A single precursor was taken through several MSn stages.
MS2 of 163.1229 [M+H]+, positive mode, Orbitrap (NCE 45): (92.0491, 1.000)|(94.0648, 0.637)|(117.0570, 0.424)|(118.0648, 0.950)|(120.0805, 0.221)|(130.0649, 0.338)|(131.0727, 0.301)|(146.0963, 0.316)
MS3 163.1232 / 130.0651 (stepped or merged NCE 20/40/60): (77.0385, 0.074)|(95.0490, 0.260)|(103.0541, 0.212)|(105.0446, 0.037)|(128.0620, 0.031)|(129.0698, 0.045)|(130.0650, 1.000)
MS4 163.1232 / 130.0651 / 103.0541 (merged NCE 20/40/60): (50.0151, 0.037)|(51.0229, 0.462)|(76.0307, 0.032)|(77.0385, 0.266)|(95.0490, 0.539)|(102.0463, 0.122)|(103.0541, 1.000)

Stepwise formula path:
C10H15N2+, minus CH7N gives C9H8N+, minus CHN gives C8H7+
formula	C10H14N2
class	Alkaloids and derivatives
smiles	c1cncc(C2CCCCN2)c1
reported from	Nicotiana glauca, Anabasis aphylla, among others
